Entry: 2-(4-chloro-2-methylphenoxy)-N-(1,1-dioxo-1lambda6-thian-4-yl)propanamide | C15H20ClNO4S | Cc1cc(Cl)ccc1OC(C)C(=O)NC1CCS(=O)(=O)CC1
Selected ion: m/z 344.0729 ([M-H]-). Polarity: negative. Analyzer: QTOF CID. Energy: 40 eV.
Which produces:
mz[141.0114]=100.0
mz[160.9565]=34.0
mz[173.0692]=20.4
CCS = 187.7
